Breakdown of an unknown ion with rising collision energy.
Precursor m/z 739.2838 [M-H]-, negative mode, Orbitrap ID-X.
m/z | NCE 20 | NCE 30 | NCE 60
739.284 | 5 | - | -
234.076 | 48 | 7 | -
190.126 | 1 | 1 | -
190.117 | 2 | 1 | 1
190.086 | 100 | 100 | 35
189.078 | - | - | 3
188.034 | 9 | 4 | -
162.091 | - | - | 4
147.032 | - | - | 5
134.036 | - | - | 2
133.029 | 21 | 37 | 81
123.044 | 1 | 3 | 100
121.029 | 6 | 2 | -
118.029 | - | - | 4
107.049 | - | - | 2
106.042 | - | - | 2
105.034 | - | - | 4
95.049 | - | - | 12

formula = C37H48N4O8S2
smiles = CCCCC1(CCCC)CN(c2ccccc2)c2cc(SC)c(OCC(=O)NC(C(=O)NC(CC)C(=O)O)c3ccc(O)cc3)cc2S(=O)(=O)N1
name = Odevixibat
